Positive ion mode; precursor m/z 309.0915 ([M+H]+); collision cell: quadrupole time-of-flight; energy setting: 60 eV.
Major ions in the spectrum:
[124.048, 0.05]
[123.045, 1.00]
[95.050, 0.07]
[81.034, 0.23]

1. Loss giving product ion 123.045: C7H10N2O2S
2. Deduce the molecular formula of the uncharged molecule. C14H16N2O4S
3. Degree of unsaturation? 8
4. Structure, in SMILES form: CCOC(=O)c1csc(CNC(=O)c2cc(C)oc2C)n1
5. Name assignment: ethyl 2-{[(2,5-dimethylfuran-3-yl)formamido]methyl}-1,3-thiazole-4-carboxylate
